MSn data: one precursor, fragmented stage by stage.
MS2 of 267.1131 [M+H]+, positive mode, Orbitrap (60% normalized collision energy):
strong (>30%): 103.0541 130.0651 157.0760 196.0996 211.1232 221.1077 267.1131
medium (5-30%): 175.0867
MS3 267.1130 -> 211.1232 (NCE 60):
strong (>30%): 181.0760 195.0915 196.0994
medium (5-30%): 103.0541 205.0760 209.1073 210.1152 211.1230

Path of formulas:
C16H15N2O2+ -(C2O2)-> C14H15N2+
- Candidate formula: C16H14N2O2
- Proposed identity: Tyrphostin AG1433
- Give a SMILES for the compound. Cc1cc2ncc(-c3ccc(O)c(O)c3)nc2cc1C
